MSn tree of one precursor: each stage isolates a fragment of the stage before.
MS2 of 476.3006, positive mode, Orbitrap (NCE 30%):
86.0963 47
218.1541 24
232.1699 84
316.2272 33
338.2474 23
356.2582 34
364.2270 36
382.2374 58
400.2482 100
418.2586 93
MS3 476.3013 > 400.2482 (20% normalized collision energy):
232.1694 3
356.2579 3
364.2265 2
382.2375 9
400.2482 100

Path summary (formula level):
C27H42NO6+ -(C3H8O2)-> C24H34NO4+
ADDUCT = [M+H]+
FORMULA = C27H41NO6
CLASS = Phenylpropanoids and polyketides / Macrolides and analogues
SMILES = CC1=CC2C=C(C)C(C)C3C(CC(C)C)NC(=O)C23OC(=O)CC2OC(C)(C)OC2C(O)CC1
